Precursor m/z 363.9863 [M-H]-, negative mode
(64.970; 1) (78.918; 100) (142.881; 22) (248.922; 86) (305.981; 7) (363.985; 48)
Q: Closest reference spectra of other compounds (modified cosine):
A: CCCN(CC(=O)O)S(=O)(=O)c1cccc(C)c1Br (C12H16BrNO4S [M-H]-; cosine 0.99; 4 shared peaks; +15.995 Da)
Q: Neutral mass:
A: 364.9933
Q: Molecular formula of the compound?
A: C12H16BrNO5S
Q: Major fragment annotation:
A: 305.981 C10H13BrNO3S-, 248.922 C7H6BrO3S-, 78.918 Br-
Q: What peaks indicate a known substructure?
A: 78.918 = bromide
Q: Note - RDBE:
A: 5
Q: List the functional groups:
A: carboxylic acid, methoxy, sulfonamide, benzene ring, aryl bromide
Q: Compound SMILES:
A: CCCN(CC(=O)O)S(=O)(=O)c1cc(OC)ccc1Br
Q: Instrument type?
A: Bruker timsTOF Pro 2
Q: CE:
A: stepped 20/40/60 eV
Q: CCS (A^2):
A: 168.1
